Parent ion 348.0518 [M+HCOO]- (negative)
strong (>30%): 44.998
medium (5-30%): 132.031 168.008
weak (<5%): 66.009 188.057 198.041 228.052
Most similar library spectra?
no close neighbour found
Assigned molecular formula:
C10H11ClFN5O3
Can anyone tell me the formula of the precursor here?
C11H12ClFN5O5-
Fragment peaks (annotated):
168.008 C5H3ClN5-; 132.031 C5H2N5-
What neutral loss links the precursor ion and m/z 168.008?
C6H9FO5
Chemotaxonomic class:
Purine nucleosides / Purine 2-deoxyribonucleosides
What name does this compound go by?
Clofarabine
Top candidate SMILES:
Nc1nc(Cl)nc2c1ncn2C1OC(CO)C(O)C1F
Instrument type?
Orbitrap ID-X
Energy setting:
NCE 60
